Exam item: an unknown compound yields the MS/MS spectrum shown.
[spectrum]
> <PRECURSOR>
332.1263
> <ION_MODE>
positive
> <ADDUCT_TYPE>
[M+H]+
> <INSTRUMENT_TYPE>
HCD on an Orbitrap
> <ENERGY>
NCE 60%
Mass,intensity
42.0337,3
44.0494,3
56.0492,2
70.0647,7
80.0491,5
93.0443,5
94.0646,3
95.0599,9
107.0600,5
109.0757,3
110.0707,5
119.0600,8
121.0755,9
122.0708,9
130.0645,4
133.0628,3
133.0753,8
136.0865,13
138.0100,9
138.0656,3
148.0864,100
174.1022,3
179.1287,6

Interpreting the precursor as [M+H]+ gives M = 332.1263 - 1.0073, i.e. 331.1190 Da.
Of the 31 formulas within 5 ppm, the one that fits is C16H18ClN5O (-2.9 ppm, RDBE 10).
Main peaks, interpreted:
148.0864 C8H10N3+, loss of C8H9ClN2O
138.0100 C7H5ClN+, loss of C9H14N4O
136.0865 C7H10N3+, loss of C9H9ClN2O
122.0708 C6H8N3+, loss of C10H11ClN2O
121.0755 C7H9N2+, loss of C9H10ClN3O
119.0600 C7H7N2+, loss of C9H12ClN3O
95.0599 C5H7N2+, loss of C11H12ClN3O
These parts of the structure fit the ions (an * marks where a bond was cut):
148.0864 *C1CN(c2ccc(C)nn2)C1
136.0865 *CN(C*)c1ccc(C)nn1
95.0599 *c1ccc(C)nn1
Answer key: 1-(2-chlorophenyl)-3-methyl-3-[1-(6-methylpyridazin-3-yl)azetidin-3-yl]urea (C16H18ClN5O); SMILES Cc1ccc(N2CC(N(C)C(=O)Nc3ccccc3Cl)C2)nn1
